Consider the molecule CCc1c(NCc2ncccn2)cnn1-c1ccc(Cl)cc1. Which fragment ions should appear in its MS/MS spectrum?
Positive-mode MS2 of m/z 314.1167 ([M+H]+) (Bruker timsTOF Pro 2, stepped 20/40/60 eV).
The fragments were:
{314.1167, 100} = C16H17ClN5+; {221.0721, 96} = C11H12ClN3+; {166.0428, 60}; {159.0925, 58}; {138.0112, 31}; {297.0906, 26} = C16H14ClN4+; {205.0535, 25} = C11H10ClN2+; {111.0003, 20} = C6H4Cl+; {220.0641, 17} = C11H11ClN3+; {179.0381, 15} = C9H8ClN2+; {234.0799, 14} = C12H13ClN3+; {206.0503, 13} = C10H9ClN3+
Ion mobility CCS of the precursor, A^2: 177.9
